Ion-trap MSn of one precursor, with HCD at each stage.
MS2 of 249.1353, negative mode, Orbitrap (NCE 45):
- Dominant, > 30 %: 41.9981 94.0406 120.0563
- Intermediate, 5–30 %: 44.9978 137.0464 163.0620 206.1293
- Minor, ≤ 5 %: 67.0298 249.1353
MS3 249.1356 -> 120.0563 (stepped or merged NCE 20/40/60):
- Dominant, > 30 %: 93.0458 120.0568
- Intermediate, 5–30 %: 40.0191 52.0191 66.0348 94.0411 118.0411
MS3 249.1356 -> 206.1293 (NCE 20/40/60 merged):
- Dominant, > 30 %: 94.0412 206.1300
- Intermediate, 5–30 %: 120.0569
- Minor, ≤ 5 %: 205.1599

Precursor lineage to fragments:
C12H17N4O2- -(C6H11NO2)-> C6H6N3-
C12H17N4O2- -(CHNO)-> C11H16N3O-
Adduct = [M-H]-
Formula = C12H18N4O2
Smiles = CC(Nc1ccc(C(N)=O)nn1)C1CCOCC1
